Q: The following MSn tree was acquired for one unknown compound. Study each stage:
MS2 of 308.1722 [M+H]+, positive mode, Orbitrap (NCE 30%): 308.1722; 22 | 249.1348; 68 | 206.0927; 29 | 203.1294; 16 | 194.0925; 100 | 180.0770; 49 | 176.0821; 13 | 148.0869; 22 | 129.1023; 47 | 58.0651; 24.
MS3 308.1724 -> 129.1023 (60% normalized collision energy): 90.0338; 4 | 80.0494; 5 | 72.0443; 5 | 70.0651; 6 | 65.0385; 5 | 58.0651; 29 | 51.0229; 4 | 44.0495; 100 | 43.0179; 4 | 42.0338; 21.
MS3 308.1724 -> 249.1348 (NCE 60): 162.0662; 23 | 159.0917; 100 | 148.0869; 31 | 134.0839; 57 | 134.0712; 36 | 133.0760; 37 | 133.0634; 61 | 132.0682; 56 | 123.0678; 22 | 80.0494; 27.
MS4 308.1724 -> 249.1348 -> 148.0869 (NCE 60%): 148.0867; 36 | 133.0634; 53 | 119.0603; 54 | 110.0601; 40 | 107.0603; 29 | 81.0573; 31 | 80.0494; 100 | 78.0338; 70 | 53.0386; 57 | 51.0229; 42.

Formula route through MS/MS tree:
C14H22N5O3+ -(C8H9N3O2)-> C6H13N2O+
C14H22N5O3+ -(C2H5NO)-> C12H17N4O2+ -(C4H7NO2)-> C8H10N3+
Question: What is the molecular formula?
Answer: C14H21N5O3
Question: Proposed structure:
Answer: CNC(=O)CN1CCCN(c2nccc(C)c2[N+](=O)[O-])CC1
